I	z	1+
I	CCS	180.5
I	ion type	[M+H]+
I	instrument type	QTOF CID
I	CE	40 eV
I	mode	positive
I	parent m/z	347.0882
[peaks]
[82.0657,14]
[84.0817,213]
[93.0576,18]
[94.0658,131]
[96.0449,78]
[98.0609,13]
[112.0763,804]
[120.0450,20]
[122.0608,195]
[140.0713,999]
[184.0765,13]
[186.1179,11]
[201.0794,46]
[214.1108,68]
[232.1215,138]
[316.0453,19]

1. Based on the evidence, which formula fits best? C14H16F2N2O4S
2. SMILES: CN1CCC(C(=O)Nc2cccc(S(=O)(=O)C(F)F)c2)CC1=O
